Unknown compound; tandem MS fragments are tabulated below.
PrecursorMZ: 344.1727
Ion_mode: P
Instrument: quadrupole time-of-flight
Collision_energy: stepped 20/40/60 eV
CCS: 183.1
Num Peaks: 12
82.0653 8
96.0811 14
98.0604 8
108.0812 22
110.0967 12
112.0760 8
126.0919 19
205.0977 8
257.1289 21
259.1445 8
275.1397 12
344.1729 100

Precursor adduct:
[M+H]+
Predicted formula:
C17H21N5O3
Write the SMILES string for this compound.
COc1cc(C#N)ccc1OCCN1CCC(O)(Cn2ccnn2)C1
